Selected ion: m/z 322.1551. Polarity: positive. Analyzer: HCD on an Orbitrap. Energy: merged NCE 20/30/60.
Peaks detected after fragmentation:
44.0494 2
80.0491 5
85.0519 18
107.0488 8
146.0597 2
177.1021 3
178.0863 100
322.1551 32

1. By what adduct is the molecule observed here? [M+H]+
2. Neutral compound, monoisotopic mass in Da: 321.1477
3. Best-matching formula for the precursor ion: C19H20N3O2+
4. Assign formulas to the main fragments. 178.0863 C10H12NO2+, 107.0488 C7H7O+, 85.0519 C4H7NO+, 80.0491 C5H6N+
5. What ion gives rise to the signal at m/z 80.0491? C5H6N+
6. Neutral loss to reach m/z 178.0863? C9H8N2
7. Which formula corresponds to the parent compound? C19H19N3O2
8. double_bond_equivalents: 12
9. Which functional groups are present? amide, benzene ring, pyrazole
10. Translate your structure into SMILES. O=C(COc1ccccc1)NCCn1cc(-c2ccccc2)cn1
